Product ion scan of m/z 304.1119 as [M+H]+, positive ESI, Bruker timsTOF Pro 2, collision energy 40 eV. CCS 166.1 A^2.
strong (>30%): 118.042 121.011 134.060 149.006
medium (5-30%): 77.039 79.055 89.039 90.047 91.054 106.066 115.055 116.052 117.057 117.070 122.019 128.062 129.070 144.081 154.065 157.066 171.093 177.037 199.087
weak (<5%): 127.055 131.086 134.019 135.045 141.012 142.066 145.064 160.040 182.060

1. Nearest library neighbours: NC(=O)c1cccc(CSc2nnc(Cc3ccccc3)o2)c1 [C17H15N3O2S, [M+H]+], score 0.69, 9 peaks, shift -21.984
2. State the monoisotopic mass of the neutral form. 303.1041
3. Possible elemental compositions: C15H17N3O2S (+1.6 ppm), C12H15F6NO (-3.8 ppm), C9H20Cl2FN5O (+5.7 ppm), C7H16ClF2N7O2 (+8.0 ppm); 45 CHNOPSFCl formulas within 10 ppm
4. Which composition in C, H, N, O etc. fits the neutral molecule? C15H17N3O2S
5. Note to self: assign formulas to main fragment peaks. 177.037 C10H9OS+, 149.006 C8H5OS+, 134.060 C8H8NO+, 122.019 C7H6S+, 121.011 C7H5S+, 106.066 C7H8N+, 91.054 C7H7+, 90.047 C7H6+
6. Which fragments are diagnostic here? 91.054 = benzyl/tropylium, 77.039 = phenyl
7. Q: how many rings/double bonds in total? 9
8. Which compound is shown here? 3-({[1-(3-cyclopropyl-1,2,4-oxadiazol-5-yl)ethyl]sulfanyl}methyl)benzamide
9. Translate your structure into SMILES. CC(SCc1cccc(C(N)=O)c1)c1nc(C2CC2)no1
